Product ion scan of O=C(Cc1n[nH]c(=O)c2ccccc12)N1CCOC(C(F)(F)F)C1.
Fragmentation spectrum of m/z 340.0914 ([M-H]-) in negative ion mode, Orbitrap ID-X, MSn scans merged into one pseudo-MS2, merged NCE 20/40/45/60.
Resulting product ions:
DOMINANT | 101.040; 185.036 [C10H5N2O2-]; 340.091 [C15H13F3N3O3-]
INTERMEDIATE | 41.998 [CNO-]; 65.998 [C3NO-]; 145.041 [C8H5N2O-]; 159.056 [C9H7N2O-]; 175.051
